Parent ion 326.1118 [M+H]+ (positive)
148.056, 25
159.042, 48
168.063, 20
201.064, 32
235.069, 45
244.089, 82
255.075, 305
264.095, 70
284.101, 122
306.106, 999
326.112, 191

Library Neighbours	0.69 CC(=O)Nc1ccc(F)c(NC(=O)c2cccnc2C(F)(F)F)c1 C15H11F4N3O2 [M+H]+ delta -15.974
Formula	C15H14F3N3O2
Fragments	306.106 C15H14F2N3O2+; 284.101 C13H13F3N3O+; 255.075 C12H10F3N2O+
Rdbe	9
Smiles	CC(=O)N1CC(c2nc(Cc3cccc(C(F)(F)F)c3)no2)C1
Instrument	Bruker timsTOF Pro 2
Collision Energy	20 eV
Ccs	166.0
